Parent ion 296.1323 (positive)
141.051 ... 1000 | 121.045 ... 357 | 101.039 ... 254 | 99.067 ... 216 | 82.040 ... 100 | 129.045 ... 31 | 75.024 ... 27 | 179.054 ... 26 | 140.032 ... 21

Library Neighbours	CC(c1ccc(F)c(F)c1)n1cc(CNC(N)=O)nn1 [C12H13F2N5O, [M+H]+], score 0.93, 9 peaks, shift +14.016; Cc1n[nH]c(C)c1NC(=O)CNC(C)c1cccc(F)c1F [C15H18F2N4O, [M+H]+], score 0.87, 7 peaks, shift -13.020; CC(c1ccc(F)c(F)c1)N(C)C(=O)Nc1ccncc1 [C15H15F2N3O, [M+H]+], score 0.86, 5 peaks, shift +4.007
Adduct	[M+H]+
Candidate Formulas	C8H21N7OS2 (+0.4 ppm), C13H15F2N5O (+1.9 ppm), C13H23F2NS2 (+3.5 ppm), C7H17F4N5O3 (-5.9 ppm); 20 CHNOPSFCl formulas within 10 ppm
Formula	C13H15F2N5O
Smiles	c1c(CNC(=O)NC)nnn1C(C)c1ccc(F)cc1F
Instrument	Bruker timsTOF Pro 2
Collision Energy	40 eV
Ccs	242.1
